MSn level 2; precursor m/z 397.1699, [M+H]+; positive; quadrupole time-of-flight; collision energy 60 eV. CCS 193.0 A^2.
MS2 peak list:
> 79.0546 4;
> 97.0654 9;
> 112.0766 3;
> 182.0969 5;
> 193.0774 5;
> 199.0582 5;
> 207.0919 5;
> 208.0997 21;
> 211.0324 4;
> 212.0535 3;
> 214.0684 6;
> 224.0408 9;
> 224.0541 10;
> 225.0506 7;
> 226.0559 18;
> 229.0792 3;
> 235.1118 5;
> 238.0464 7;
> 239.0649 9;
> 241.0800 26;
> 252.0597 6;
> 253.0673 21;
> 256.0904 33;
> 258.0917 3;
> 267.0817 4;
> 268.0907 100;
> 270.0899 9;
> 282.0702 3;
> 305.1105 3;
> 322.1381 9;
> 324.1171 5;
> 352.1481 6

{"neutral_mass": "396.1620", "precursor_ion": "C21H25N4O2S+", "fragments": "322.1381 C19H20N3S+, 268.0907 C15H14N3S+, 256.0904 C14H14N3S+, 241.0800 C14H13N2S+, 239.0649 C14H11N2S+, 226.0559 C13H10N2S+, 224.0541 C14H10NS+, 224.0408 C13H8N2S+", "formula": "C21H24N4O2S", "rdbe": "12", "groups": "amide; aniline nitrogen; benzene ring; thiophene; pyrimidine", "smiles": "Cc1ccc(-c2csc3ncnc(NCC4(C(N)=O)CCOCC4)c23)cc1C"}
